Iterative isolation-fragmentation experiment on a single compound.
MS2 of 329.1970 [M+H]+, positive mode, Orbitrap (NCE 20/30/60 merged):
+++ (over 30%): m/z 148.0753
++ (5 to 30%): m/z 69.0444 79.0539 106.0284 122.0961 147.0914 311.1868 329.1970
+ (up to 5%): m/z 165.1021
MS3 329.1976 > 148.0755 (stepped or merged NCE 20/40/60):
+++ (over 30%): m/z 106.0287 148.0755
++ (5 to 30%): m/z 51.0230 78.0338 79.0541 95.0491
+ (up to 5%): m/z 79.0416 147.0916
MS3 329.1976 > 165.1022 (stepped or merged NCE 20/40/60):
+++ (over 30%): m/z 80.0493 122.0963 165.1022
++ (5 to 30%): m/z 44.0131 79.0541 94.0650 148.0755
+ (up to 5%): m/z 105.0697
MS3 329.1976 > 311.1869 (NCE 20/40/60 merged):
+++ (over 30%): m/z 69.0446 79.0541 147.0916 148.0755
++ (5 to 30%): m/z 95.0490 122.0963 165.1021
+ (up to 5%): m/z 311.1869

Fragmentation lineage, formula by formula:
C18H25N4O2+ -(C9H15N3O)-> C9H10NO+
C18H25N4O2+ -(C9H12N2O)-> C9H13N2O+
C18H25N4O2+ -(H2O)-> C18H23N4O+
Formula: C18H24N4O2
Smiles: O=C(NC1CC(Cn2cccn2)CC1O)c1cc2n(c1)CCCC2
